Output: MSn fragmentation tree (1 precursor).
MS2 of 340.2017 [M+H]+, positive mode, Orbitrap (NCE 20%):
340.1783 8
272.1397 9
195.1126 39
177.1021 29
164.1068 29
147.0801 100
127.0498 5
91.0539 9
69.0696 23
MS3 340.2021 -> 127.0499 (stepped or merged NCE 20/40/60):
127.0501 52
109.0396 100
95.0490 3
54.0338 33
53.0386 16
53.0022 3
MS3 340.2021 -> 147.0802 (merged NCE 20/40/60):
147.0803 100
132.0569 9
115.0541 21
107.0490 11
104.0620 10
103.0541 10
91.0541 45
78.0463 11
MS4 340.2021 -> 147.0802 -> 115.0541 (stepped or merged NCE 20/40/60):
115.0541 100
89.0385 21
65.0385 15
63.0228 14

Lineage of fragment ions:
C20H26N3O2+ -(C10H15N3O)-> C10H11O+ -(CH4O)-> C9H7+
Q: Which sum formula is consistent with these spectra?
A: C20H25N3O2
Q: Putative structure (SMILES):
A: COc1ccc(C2(NC(=O)c3cc(C)n(C(C)C4CC4)n3)CC2)cc1
